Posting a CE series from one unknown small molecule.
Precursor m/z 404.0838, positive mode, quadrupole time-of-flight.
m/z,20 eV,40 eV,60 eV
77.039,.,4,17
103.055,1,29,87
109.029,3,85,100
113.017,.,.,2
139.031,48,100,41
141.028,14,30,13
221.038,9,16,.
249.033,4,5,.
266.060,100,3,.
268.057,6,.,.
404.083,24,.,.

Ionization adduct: [M+H]+
Interpreted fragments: 221.038 C10H9N2O2S+; 139.031 C8H8Cl+; 109.029 C6H5O2+; 103.055 C8H7+; 77.039 C6H5+
Which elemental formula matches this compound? C19H18ClN3O3S
Top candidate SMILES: Cc1occc1C(=O)Nc1nc(CC(=O)NC(C)c2ccc(Cl)cc2)cs1
